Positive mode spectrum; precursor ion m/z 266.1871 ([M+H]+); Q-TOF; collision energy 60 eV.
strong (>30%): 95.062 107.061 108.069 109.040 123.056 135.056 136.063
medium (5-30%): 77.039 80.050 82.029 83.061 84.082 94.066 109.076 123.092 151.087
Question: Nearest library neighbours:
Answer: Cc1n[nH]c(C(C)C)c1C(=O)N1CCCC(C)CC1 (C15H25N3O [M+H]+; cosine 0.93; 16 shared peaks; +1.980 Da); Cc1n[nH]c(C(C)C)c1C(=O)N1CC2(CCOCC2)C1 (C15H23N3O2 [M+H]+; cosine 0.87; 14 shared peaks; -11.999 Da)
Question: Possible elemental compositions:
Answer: C7H23N9S (+0.4 ppm), C11H24FN3O3 (-1.3 ppm), C14H23N3O2 (+3.0 ppm), C12H28NO3P (-3.2 ppm), C11H27N3O2S (-9.7 ppm); 8 CHNOPSFCl formulas within 10 ppm
Question: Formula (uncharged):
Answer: C14H23N3O2
Question: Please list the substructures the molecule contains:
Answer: amide; methoxy; piperidine; pyrazole
Question: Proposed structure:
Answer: COC1CCCN(C(=O)c2c(C)n[nH]c2C(C)C)C1
